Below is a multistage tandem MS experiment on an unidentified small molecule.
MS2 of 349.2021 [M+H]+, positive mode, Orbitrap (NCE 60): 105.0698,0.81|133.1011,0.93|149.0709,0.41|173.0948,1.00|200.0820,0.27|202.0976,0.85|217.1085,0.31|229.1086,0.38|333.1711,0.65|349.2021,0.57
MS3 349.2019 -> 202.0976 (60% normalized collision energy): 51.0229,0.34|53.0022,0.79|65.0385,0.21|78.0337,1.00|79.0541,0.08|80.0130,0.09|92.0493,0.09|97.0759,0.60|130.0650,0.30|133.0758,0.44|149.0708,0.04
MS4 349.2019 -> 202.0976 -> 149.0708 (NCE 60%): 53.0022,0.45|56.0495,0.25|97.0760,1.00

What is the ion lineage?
C21H25N4O+ -(C10H13N)-> C11H12N3O+ -(C3H3N)-> C8H9N2O+
Proposed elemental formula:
C21H24N4O
Molecular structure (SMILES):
Cc1cc(C)n(-c2ccc(C(=O)NCc3ccc(C(C)C)cc3)cn2)n1
Best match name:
6-(3,5-DIMETHYL-1H-PYRAZOL-1-YL)-N-{[4-(PROPAN-2-YL)PHENYL]METHYL}PYRIDINE-3-CARBOXAMIDE
